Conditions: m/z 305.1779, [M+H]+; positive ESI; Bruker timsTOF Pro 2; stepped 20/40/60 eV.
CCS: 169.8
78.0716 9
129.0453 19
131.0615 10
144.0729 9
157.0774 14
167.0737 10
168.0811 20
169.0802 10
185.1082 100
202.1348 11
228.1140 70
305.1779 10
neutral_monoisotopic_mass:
304.1699
Possible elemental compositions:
C13H22F2N4O2 (-1.5 ppm), C16H21FN4O (+2.2 ppm), C11H24N6O2S (+8.1 ppm); 17 CHNOPSFCl formulas within 10 ppm
Formula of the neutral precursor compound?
C16H21FN4O
Annotate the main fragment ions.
228.1140 C13H14N3O+; 185.1082 C9H14FN2O+; 168.0811 C12H10N+
Top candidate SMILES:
N#Cc1ccccc1N1CCCC(NC(=O)NCCCF)C1
